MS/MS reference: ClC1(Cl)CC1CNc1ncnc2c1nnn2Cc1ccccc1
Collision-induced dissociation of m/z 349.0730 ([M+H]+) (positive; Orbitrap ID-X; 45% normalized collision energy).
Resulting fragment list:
{"productMz": [86.9993, 91.0539, 122.9760, 155.0600, 197.0819, 227.1039], "rel_int": [14, 100, 6, 2, 2, 2], "ann": ["C4H4Cl+", "C7H7+", "C4H5Cl2+", "", "", "C11H11N6+"]}
